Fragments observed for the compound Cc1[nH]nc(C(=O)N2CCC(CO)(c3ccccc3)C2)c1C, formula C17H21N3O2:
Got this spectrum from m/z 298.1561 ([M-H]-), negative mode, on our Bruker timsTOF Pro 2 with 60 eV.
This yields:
peak;Peak m/z;Intensity;label
1;95.0618;100;C5H7N2-
2;138.0675;19;C6H8N3O-
3;164.0809;13;C8H10N3O-
4;120.0578;9;
5;119.0474;9;C8H7O-
6;116.0493;8;
7;143.0488;5;C10H7O-
8;144.0447;4;
9;143.0465;3;C8H5N3-
CCS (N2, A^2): 175.7
